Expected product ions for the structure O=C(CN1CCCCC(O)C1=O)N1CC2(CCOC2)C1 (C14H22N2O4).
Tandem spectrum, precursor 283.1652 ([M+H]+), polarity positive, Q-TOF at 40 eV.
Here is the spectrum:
[70.065,11%] C4H8N+, [85.065,14%] C5H9O+, [96.080,3%] C6H10N+, [114.092,100%] C6H12NO+, [142.087,33%] C7H12NO2+
[162.065,3%], [170.082,10%] C8H12NO3+
Collision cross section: 168.2
